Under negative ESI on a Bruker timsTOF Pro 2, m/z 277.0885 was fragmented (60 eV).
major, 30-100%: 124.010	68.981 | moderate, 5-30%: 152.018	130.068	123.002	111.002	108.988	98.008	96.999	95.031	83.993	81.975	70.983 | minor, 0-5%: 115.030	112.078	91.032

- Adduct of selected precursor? [M-H]-
- Possible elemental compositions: C11H14N6OS (+2.9 ppm), C12H16F2O5 (-2.9 ppm), C9H17F3O6 (-7.0 ppm), C5H14ClF3N8 (-8.7 ppm); 30 CHNOPSFCl formulas within 10 ppm
- Suggest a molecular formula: C11H14N6OS
- Formula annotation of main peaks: 124.010 C5H4N2S-; 81.975 C3NS-; 68.981 C3HS-
- SMILES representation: CC(C(=O)NCc1nc(-c2nn[nH]n2)cs1)C1CC1
- Can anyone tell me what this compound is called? 2-cyclopropyl-N-{[4-(2H-1,2,3,4-tetrazol-5-yl)-1,3-thiazol-2-yl]methyl}propanamide
